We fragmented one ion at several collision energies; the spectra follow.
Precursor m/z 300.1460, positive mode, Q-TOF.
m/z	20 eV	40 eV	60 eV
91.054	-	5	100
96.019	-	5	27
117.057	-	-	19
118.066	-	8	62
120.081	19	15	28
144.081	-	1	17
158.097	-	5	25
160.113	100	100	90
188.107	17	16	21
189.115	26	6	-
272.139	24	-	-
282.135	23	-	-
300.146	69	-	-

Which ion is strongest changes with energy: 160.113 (C11H14N+) at the low end, 91.054 (C7H7+) at the high end.
Precursor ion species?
[M+H]+
Which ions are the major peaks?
282.135 C15H16N5O+; 188.107 C12H14NO+; 160.113 C11H14N+; 158.097 C11H12N+; 144.081 C10H10N+; 120.081 C8H10N+; 118.066 C8H8N+; 117.057 C8H7N+
Elemental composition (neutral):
C15H17N5O2
Structure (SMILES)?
Cc1ccc(N2CCCC(NC(=O)c3c[nH]nn3)C2=O)cc1
